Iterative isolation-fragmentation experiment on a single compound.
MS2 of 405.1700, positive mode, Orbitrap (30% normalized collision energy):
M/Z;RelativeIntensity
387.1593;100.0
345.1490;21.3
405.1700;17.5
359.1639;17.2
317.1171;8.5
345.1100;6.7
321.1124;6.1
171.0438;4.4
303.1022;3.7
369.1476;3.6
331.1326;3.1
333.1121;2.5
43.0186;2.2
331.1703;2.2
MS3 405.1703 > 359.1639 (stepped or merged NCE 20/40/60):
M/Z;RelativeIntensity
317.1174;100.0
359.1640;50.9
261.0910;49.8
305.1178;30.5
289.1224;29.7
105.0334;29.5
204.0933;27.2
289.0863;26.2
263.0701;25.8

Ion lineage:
C25H25O5+ -(CH2O2)-> C24H23O3+
1. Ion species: [M+H]+
2. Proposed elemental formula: C25H24O5
3. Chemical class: Neoflavonoids / Prenylated neoflavonoids
4. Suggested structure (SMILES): CCC(C)C(=O)c1c2c(c3oc(=O)cc(-c4ccccc4)c3c1O)C=CC(C)(C)O2
5. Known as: MAB5
